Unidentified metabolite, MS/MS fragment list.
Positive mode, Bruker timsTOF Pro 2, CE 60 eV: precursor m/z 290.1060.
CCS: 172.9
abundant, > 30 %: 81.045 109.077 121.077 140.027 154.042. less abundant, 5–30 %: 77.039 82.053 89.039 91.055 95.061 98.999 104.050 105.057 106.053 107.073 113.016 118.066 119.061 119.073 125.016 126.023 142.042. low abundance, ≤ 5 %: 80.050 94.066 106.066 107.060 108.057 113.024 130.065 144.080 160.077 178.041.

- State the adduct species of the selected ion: [M+H]+
- Top-ranked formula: C15H16ClN3O
- Structural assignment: C1C(C(=O)Nc2ccc(Cl)c(C)c2)CCc2nccn21
- Exam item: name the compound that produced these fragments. N-(4-chloro-3-methylphenyl)-5H,6H,7H,8H-imidazo[1,2-a]pyridine-6-carboxamide
